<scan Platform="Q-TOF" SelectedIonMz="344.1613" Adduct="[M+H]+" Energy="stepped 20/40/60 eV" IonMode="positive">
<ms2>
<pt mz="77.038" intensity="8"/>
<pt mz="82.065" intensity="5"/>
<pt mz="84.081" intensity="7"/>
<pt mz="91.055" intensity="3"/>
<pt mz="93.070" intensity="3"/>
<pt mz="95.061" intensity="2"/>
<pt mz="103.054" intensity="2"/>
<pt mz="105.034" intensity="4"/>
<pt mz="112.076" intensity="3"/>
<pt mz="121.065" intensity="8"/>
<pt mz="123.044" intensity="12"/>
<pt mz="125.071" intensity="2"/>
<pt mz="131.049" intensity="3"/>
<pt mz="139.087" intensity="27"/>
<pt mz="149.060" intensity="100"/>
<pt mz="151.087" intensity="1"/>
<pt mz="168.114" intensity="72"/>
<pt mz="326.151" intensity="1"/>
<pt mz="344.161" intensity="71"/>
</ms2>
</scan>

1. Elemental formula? C18H21N3O4
2. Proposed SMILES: Cc1noc(C2CCCN(C(=O)Cc3ccc4c(c3)OCCO4)C2)n1
